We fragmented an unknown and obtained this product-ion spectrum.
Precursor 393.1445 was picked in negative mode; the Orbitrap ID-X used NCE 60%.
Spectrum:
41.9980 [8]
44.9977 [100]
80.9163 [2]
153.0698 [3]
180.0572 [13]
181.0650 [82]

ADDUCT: [M+HCOO]-
NEUTRAL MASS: 348.1474
FRAGMENTS: 181.0650 C13H9O-, 180.0572 C13H8O-, 153.0698 C12H9-, 41.9980 CNO-
DIAGNOSTIC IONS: 41.9980 = cyanate
FORMULA: C21H20N2O3
SMILES: Cn1cccc1C(O)CNC(=O)C1c2ccccc2Oc2ccccc21
